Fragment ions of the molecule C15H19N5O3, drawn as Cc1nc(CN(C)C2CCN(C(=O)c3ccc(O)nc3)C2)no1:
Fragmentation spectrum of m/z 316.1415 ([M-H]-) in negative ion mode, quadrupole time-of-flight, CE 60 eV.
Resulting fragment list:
83.026:100;
93.022:31;
94.031:9;
119.024:6;
121.017:10;
149.036:17;
161.036:3;
187.051:2;
189.067:33
Collision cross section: 170.8
